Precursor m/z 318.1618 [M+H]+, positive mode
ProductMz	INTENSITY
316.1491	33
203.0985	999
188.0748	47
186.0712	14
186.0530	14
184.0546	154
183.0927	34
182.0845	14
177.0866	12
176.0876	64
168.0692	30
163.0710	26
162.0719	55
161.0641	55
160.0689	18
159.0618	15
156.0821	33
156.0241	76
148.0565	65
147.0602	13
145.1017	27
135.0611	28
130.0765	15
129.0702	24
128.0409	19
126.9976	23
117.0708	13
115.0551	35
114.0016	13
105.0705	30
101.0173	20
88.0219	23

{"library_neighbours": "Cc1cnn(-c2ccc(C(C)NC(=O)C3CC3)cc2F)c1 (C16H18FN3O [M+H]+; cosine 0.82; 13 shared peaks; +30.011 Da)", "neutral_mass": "317.1540", "candidate_formulas": "C17H20FN3O2 (+1.8 ppm), C9H24FN5O4S (+3.8 ppm), C16H25ClFNO2 (-4.0 ppm), C10H25FN3O5P (+9.3 ppm); 29 CHNOPSFCl formulas within 10 ppm", "formula": "C17H20FN3O2", "fragments": "203.0985 C12H12FN2+; 184.0546 C12H7FN+; 176.0876 C11H11FN+; 156.0241 C10H3FN+; 148.0565 C9H7FN+", "smiles": "Cc1cnn(-c2ccc(C(C)NC(=O)C3CCCO3)cc2F)c1", "instrument": "Bruker timsTOF Pro 2", "collision_energy": "40 eV", "ccs": "183.1"}
